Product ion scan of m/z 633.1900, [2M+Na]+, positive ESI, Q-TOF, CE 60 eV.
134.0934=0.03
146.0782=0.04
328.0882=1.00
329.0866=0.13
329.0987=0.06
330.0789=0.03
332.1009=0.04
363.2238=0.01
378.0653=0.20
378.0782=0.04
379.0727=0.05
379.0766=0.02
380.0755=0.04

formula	C15H16FN3OS
rdbe	9
smiles	Cc1nc(C(=O)N2CCN(C)c3ccc(F)cc32)c(C)s1
